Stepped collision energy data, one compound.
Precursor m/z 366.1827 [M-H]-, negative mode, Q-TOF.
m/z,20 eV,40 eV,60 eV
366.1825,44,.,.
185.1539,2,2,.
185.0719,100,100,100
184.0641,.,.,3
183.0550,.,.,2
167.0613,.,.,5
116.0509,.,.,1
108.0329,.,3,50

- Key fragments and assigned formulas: 185.0719 C11H9N2O-; 108.0329 C5H4N2O-
- Give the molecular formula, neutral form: C21H25N3O3
- Identify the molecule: 3-(1-acetylpiperidin-4-yl)-N-(4-phenoxypyridin-3-yl)propanamide
- Propose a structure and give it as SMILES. CC(=O)N1CCC(CCC(=O)Nc2cnccc2Oc2ccccc2)CC1
